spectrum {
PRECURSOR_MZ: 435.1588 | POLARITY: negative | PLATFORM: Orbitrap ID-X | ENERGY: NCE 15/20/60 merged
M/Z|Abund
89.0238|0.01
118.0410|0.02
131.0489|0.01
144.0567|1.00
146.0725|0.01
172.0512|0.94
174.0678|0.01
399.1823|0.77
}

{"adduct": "[M+Cl]-", "candidate_formulas": "C14H30F2N6OS2 (+0.9 ppm), C24H24N4O2 (-1.3 ppm), C16H26ClFN8O (-2.0 ppm), C15H33ClN4O4S (-4.3 ppm); 50 CHNOPSFCl formulas within 5 ppm", "formula": "C24H24N4O2", "fragments": "399.1823 C24H23N4O2-, 172.0512 C9H6N3O-, 144.0567 C8H6N3-", "neutral_losses": "ClH (hydrogen chloride) to 399.1823", "smiles": "O=C(CCc1nc2ncccc2[nH]1)N(Cc1ccccc1)CC(O)c1ccccc1"}
